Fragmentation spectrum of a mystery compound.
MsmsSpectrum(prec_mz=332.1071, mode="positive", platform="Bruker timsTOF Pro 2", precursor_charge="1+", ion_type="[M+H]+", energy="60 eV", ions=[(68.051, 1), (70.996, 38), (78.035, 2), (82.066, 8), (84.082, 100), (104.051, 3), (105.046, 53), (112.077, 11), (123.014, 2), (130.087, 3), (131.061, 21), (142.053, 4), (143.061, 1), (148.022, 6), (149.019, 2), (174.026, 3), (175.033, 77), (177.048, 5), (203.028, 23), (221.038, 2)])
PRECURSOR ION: C16H18N3O3S+
FORMULA: C16H17N3O3S
RDBE: 10
SMILES: CC1(C(=O)O)CCN(C(=O)Cc2csc(-c3cccnc3)n2)C1
